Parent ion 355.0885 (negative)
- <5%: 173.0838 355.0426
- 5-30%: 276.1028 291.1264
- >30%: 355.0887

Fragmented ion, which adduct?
[M-H]-
Possible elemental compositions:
C12H19F3N4OS2 (+1.5 ppm), C17H16N4O3S (+4.1 ppm), C13H21FO8S (+4.7 ppm); 56 CHNOPSFCl formulas within 5 ppm
Provide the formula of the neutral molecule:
C17H16N4O3S
Precursor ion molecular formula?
C17H15N4O3S-
Major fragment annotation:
276.1028 C16H12N4O-
Which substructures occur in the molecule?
amide; sulfone; benzene ring
Structure, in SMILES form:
CS(=O)(=O)Cc1ccc(C(=O)Nc2cccc(-c3ncn[nH]3)c2)cc1
Instrument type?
Orbitrap ID-X
Which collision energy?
NCE 20
